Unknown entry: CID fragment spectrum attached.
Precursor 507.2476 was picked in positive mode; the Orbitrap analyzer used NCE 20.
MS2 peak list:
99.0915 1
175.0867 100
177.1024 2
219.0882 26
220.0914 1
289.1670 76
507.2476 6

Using [M+H]+, the arithmetic 507.2476 - 1.0073 gives 506.2403 Da for M.
Searched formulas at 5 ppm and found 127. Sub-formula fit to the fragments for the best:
C24H34F4N2O5 -0.1 ppm, 100%
C22H31FN8O5 +0.4 ppm, 100%
C23H35N6O5P -0.7 ppm, 100%
C24H35ClN6O4 -1.0 ppm, 100%
C25H30N8O4 +2.6 ppm, 100%
Fragment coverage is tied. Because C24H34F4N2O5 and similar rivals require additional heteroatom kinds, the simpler C25H30N8O4 is chosen (+2.6 ppm; RDBE 15).
How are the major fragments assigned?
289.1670 C15H21N4O2+, loss of C10H10N4O2
219.0882 C10H11N4O2+, loss of C15H20N4O2
175.0867 C10H11N2O+, loss of C15H20N6O3
Bond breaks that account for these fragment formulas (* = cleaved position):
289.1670 *N1CCCc2cc(CN3CCN(C)CC3=O)c(C=O)nc21
219.0882 *C(=O)Nc1cc(NCCOC)c(C#N)cn1
175.0867 *Cc1cc2c(nc1C=O)N(*)CCC2
Is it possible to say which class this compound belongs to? Naphthyridines
Here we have Roblitinib, C25H30N8O4, whose SMILES is COCCNc1cc(NC(=O)N2CCCc3cc(CN4CCN(C)CC4=O)c(C=O)nc32)ncc1C#N.
